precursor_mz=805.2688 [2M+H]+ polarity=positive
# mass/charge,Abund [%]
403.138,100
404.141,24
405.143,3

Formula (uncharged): C20H17F3N4O2
Write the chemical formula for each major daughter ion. 403.138 C20H18F3N4O2+
Instrument: Bruker timsTOF Pro 2
Energy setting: 20 eV
Collision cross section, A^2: 290.0
